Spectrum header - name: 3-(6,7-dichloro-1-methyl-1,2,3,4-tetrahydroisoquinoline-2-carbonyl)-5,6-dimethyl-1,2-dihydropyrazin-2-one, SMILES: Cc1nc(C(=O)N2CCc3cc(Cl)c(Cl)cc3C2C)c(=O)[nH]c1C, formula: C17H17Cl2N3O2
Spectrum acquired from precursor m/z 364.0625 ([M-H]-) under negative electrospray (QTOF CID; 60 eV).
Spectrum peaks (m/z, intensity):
(121.0409 0.022) [C6H5N2O-]|(123.0564 1.000) [C6H7N2O-]|(148.0509 0.177) [C7H6N3O-]|
(165.0678 0.035) [C8H9N2O2-]|(166.0619 0.143) [C7H8N3O2-]|(235.9882 0.057)|
(274.0976 0.020) [C17H12N3O-]
CCS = 189.8
